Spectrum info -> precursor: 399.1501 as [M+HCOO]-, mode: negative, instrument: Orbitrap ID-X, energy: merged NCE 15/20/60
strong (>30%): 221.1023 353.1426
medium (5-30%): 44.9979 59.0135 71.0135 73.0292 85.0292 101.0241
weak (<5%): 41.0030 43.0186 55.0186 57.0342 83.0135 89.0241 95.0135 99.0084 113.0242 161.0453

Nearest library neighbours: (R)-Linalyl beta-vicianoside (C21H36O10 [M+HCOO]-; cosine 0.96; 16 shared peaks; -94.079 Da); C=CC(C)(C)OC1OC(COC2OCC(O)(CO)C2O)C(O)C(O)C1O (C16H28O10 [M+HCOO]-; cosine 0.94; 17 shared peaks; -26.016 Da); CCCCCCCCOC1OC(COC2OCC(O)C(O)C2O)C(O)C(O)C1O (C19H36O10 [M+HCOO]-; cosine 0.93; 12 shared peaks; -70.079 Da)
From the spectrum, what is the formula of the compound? C14H26O10
Fragmentation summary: 353.1426 C14H25O10-, 221.1023 C9H17O6-, 101.0241 C4H5O3-, 85.0292 C4H5O2-, 73.0292 C3H5O2-, 71.0135 C3H3O2-, 59.0135 C2H3O2-, 44.9979 CHO2-
Suggested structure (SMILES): CCCOC1OC(CO)C(O)C(O)C1OC1OCC(O)C(O)C1O
